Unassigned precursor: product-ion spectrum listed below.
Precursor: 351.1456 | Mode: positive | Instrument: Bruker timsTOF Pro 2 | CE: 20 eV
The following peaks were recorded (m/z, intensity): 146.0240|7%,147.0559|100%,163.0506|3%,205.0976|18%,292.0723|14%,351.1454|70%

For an [M+H]+ ion, the uncharged species has mass 351.1456 - 1.0073 = 350.1383 Da.
Neutral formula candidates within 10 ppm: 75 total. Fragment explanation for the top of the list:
C12H18N10OS -0.7 ppm, 100%
C19H18N4O3 +1.2 ppm, 100%
C17H23N2O4P -3.5 ppm, 100%
C14H19ClN8O +3.7 ppm, 100%
C18H23ClN2O3 -4.0 ppm, 100%
Tie-break: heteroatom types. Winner C19H18N4O3 (+1.2 ppm, RDBE 13); runner-up C12H18N10OS needs more element kinds.
With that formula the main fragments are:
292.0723 C16H10N3O3+, loss of C3H9N
205.0976 C11H13N2O2+, loss of C8H6N2O
147.0559 C8H7N2O+, loss of C11H12N2O2
146.0240 C8H4NO2+, loss of C11H15N3O
The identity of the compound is CCCNC(=O)c1ccccc1NC(=O)c1cc(-c2ccncc2)on1, formula C19H18N4O3.
